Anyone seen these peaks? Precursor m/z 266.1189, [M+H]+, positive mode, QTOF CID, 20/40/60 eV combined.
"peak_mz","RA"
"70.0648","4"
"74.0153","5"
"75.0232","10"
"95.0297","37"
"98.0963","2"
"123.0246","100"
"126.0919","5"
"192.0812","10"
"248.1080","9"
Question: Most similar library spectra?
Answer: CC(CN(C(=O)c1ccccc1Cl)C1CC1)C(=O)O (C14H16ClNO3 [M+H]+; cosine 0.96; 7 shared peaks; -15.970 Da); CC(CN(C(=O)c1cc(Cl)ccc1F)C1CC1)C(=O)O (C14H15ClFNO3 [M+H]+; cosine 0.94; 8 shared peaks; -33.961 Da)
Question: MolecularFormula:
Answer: C14H16FNO3
Question: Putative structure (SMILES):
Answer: C(C(C)C(=O)O)N(C(=O)c1ccccc1F)C1CC1
